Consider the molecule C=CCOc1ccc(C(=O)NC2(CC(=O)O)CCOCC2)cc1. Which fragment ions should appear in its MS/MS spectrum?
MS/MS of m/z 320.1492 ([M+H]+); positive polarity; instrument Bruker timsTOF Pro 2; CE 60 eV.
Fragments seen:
| m/z | Abund | Annotation |
| :--- | :--- | :--- |
| 161.0604 | 0.14 | C10H9O2+ |
| 121.0295 | 1.00 | C7H5O2+ |
| 119.0487 | 0.10 | C8H7O+ |
| 115.0553 | 0.11 | C9H7+ |
| 109.0523 | 0.07 | C6H7NO+ |
| 107.0508 | 0.08 | C7H7O+ |
| 105.0707 | 0.35 | C8H9+ |
| 103.0556 | 0.19 | C8H7+ |
| 93.0340 | 0.33 | C6H5O+ |
| 91.0551 | 0.36 | C7H7+ |
| 79.0547 | 0.23 | C6H7+ |
| 77.0395 | 0.17 | C6H5+ |
